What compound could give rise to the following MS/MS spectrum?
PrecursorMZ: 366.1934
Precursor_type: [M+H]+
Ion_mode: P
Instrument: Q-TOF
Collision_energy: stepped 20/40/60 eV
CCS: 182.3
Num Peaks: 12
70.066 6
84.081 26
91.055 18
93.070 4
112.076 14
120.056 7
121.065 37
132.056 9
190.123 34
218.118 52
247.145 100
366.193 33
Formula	C20H23N5O2
Smiles	C1CCCN1C(=O)COc1ccccc1CNCc1nnc2ccccn12
Name	1-(pyrrolidin-1-yl)-2-(2-{[({[1,2,4]triazolo[4,3-a]pyridin-3-yl}methyl)amino]methyl}phenoxy)ethan-1-one
